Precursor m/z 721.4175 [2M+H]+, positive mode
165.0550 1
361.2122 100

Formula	C20H28N2O4
Smiles	COc1ccc(C(=O)N2CCC(NC(=O)C(C)C3CC3)CC2)cc1OC
Instrument	Bruker timsTOF Pro 2
Collision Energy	20 eV
Ccs	275.8
